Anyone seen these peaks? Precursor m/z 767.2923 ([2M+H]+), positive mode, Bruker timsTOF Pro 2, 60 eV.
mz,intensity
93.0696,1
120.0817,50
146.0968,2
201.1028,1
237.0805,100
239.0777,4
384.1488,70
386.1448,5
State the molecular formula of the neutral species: C19H21N5O2S. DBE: 12. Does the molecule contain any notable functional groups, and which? amide, benzene ring, pyrimidine. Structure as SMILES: CCCc1cc(=O)n2nc(NC(C)C(=O)N3Cc4ccccc4C3)sc2n1.
